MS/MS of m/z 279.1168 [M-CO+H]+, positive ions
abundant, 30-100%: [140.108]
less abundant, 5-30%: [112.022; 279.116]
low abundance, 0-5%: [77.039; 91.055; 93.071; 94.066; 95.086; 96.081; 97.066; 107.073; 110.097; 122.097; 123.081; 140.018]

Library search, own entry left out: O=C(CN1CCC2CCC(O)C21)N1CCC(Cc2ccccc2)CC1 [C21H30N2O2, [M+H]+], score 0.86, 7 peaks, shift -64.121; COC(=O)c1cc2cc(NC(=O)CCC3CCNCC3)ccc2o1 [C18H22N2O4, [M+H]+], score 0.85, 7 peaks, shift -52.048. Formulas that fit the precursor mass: C15H18N2O3S (+2.0 ppm), C13H20FO5P (+3.9 ppm), C11H18N2O8 (-6.1 ppm), C10H18F4N2O2S (+6.3 ppm), C8H19FN2O9 (-9.9 ppm); 51 CHNOPSFCl formulas within 10 ppm. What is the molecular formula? C15H18N2O3S. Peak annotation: 140.108 C8H14NO+; 123.081 C8H11O+. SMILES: c1csc2c(=O)ccn(CC(=O)N3CC(C)OC(C)C3)c12. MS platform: Bruker timsTOF Pro 2. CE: stepped 20/40/60 eV. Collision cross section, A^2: 159.1.
